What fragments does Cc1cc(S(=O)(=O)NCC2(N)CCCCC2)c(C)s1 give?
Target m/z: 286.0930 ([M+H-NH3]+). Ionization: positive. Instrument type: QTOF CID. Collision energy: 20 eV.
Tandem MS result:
95.0857 7
111.0264 12
127.0219 9
174.9885 100
176.9843 11
192.0153 2
204.0150 14
206.0118 3
286.0929 12
CCS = 166.3
